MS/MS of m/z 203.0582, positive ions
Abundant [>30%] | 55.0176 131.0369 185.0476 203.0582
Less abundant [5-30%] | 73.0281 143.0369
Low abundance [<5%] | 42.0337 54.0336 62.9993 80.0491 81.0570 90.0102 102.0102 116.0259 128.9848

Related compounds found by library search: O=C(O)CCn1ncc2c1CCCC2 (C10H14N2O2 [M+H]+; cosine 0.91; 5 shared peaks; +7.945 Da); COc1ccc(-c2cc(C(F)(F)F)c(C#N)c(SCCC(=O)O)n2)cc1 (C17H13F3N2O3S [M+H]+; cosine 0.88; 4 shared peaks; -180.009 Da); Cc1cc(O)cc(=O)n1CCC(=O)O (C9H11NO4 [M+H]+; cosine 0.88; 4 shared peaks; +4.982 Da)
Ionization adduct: [M+H]+
Exact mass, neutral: 202.0509
Chemical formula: C8H11ClN2O2
Precursor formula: C8H12ClN2O2+
Which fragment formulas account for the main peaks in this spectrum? 185.0476 C8H10ClN2O+; 143.0369 C6H8ClN2+; 131.0369 C5H8ClN2+; 73.0281 C3H5O2+; 55.0176 C3H3O+
Structure, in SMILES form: Cc1nn(CCC(=O)O)c(C)c1Cl
Instrument: Orbitrap ID-X
Energy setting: NCE 20/30/60 merged
